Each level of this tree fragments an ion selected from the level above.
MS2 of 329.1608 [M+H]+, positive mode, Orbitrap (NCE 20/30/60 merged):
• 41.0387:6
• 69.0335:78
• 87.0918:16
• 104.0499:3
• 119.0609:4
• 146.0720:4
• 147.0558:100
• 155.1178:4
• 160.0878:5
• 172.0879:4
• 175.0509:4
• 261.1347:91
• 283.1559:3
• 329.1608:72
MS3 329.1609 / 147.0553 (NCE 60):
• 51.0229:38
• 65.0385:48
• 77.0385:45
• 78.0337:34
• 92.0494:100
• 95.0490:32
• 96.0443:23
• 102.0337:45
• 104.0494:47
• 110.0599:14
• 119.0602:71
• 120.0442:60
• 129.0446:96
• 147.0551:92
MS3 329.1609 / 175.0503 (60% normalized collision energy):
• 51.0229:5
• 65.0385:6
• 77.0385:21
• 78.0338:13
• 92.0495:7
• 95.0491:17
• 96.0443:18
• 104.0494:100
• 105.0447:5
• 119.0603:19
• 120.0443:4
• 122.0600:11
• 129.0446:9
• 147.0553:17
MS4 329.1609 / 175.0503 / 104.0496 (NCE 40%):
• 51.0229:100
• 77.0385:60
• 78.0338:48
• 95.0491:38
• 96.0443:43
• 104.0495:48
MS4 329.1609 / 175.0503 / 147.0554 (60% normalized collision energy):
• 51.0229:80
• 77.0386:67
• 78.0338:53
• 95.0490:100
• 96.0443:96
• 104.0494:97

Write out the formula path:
C17H21N4O3+, minus C9H14N2O2 gives C8H7N2O+
C17H21N4O3+, minus C8H14N2O gives C9H7N2O2+, minus C2HNO2 gives C7H6N+
C17H21N4O3+, minus C8H14N2O gives C9H7N2O2+, minus CO gives C8H7N2O+
{"formula": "C17H20N4O3", "smiles": "O=C1CC(C(=O)N2CCN(C(=O)C3CC3)CC2)c2cccnc2N1"}
